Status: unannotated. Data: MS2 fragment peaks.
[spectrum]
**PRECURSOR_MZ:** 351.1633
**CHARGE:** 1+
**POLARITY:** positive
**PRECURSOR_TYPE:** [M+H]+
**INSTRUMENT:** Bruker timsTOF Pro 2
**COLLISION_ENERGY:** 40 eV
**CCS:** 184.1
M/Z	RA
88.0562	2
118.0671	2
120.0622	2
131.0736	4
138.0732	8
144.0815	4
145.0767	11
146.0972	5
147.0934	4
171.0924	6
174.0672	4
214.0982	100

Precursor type [M+H]+; M(neutral) = 351.1633 - 1.0073 = 350.1560 Da.
For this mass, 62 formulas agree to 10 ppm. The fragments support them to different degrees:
C10H20F2N10S -0.3 ppm, 100%
C14H21F3N4O3 -1.6 ppm, 100%
C17H20F2N4O2 +1.7 ppm, 100%
C15H25F2N2O3P -3.0 ppm, 100%
Fragment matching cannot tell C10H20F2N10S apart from C17H20F2N4O2; the correct formula is C17H20F2N4O2 (+1.7 ppm, RDBE 9).
Can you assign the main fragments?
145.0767 C6H10FN2O+, loss of C11H11FN2O
138.0732 C5H10F2NO+, loss of C12H11N3O
All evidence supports C17H20F2N4O2 with the connectivity Cc1ccc(-n2nc(NC(=O)N3CCOCC(F)(F)C3)cc2C)cc1.
